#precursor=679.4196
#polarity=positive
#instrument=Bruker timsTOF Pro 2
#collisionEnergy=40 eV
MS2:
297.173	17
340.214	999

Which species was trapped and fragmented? [2M+H]+
Uncharged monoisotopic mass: 339.2059
Proposed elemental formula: C19H25N5O
Propose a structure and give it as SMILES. Cc1nnc(C2CN(C)CC23CN(C(=O)Cc2ccccc2C)C3)[nH]1
